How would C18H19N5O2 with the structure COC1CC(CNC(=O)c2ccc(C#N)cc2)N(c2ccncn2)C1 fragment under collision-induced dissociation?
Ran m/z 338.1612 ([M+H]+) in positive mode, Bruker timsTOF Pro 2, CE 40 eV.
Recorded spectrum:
120.0570 / 278 [C6H6N3+]; 121.0642 / 158; 130.0298 / 838 [C8H4NO+]; 137.0590 / 221; 152.0826 / 300 [C7H10N3O+]; 160.0880 / 999 [C9H10N3+]; 192.1144 / 337 [C10H14N3O+]; 338.1626 / 182 [C18H20N5O2+]
